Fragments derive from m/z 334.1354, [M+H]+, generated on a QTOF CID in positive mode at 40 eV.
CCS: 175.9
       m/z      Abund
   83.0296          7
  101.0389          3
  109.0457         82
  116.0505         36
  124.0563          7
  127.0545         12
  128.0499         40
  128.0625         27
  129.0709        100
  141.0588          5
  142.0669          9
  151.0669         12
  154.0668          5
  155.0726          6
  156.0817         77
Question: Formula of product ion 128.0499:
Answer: C9H6N+
Question: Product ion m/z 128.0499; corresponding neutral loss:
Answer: C11H11FN2O
Question: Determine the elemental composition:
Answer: C20H16FN3O
Question: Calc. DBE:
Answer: 14
Question: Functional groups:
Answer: nitrile, benzene ring, aryl fluoride
Question: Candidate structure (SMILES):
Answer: N#Cc1cccc(C2(c3nc(Cc4cccc(F)c4)no3)CCC2)c1
